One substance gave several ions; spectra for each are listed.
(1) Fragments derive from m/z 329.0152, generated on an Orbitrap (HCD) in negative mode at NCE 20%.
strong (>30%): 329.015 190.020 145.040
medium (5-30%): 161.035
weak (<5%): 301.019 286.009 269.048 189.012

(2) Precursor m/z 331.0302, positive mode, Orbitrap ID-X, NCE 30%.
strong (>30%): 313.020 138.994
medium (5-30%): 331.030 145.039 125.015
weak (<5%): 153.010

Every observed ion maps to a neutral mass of 330.0225 from 329.0152 as [M-H]-, 330.0229 from 331.0302 as [M+H]+.
formula	C16H11ClN2O2S
fragments	from the [M-H]- precursor, 190.020 C9H6N2OS-; 145.040 C8H5N2O-
smiles	O=C(CSc1nc(=O)c2ccccc2[nH]1)c1ccc(Cl)cc1
